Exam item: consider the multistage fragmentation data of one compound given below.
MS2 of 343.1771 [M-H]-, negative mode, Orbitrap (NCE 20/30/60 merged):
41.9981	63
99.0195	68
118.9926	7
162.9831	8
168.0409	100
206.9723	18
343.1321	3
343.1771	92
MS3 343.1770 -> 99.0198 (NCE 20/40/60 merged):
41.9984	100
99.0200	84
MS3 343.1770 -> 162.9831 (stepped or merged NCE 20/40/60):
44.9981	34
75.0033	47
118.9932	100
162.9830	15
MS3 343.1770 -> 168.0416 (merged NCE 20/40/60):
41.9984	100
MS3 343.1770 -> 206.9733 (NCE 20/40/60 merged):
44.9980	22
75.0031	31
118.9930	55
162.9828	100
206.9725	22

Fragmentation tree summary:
C18H23N4O3- -(C15H20N2O)-> C3H3N2O2-
C18H23N4O3- -(C12H17N)-> C6H6N3O3-
FORMULA	C18H24N4O3
SMILES	O=C(NCCN1C(=O)CNC1=O)N1CCC(Cc2ccccc2)CC1
